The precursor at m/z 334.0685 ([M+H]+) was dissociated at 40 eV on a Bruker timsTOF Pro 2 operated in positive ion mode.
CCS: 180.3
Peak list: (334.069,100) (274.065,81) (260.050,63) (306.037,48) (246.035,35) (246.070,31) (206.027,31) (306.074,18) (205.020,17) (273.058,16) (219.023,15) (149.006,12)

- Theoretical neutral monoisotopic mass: 333.0606
- Report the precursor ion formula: C15H16N3O2S2+
- Looking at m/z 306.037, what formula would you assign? C13H12N3O2S2+
- Losses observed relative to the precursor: CO (carbon monoxide) to 306.074, C2H4 (ethylene) to 306.037
- Determine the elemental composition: C15H15N3O2S2
- Identify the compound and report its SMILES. O=C1COc2ccc(-c3csc(N4CCSCC4)n3)cc2N1
